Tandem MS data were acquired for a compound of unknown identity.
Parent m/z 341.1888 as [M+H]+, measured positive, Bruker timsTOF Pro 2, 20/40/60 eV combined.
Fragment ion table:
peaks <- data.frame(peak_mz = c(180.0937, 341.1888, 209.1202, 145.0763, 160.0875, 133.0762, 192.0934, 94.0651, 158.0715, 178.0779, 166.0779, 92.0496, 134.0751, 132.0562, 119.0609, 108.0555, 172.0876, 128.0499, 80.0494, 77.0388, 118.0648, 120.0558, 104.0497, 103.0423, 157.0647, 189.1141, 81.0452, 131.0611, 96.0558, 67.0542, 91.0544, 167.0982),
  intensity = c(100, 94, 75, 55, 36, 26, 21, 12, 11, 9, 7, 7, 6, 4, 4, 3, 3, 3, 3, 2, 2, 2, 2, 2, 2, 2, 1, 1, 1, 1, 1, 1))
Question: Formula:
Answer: C18H21FN6
Question: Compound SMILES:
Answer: C1(F)CC(CNCc2nc3ccccc3n2C)N(c2cccnn2)C1
Question: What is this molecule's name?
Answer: {[(2S,4S)-4-fluoro-1-(pyridazin-3-yl)pyrrolidin-2-yl]methyl}[(1-methyl-1H-1,3-benzodiazol-2-yl)methyl]amine
